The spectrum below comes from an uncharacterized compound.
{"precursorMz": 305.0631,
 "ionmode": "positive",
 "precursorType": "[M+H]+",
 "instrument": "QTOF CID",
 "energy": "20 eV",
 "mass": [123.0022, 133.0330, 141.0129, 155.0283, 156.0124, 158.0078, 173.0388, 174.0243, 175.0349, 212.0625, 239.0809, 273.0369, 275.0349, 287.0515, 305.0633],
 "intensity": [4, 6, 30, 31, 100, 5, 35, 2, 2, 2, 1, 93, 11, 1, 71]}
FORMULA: C11H16N2O4S2
SMILES: COCc1nc(C(=O)NC2(C)CCS(=O)(=O)C2)cs1
